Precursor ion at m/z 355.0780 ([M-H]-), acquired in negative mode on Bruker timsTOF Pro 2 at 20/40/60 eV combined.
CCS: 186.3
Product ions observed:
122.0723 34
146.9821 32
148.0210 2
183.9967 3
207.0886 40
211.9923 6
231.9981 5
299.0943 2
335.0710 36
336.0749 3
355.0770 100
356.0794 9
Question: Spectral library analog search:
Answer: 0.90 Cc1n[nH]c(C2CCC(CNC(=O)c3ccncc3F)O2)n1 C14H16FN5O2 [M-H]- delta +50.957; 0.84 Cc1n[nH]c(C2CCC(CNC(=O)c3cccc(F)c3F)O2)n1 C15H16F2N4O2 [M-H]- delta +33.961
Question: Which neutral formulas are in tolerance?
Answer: C15H15ClF2N4O2 (+0.3 ppm), C7H20Cl2F2N8S (-6.7 ppm), C10H15F3N6O3S (-7.2 ppm); 126 CHNOPSFCl formulas within 10 ppm
Question: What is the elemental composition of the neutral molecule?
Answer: C15H15ClF2N4O2
Question: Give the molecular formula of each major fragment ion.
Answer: 335.0710 C15H13ClFN4O2-, 207.0886 C9H11N4O2-, 122.0723 C6H8N3-
Question: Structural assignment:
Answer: Cc1n[nH]c(C2CCC(CNC(=O)c3ccc(F)c(Cl)c3F)O2)n1
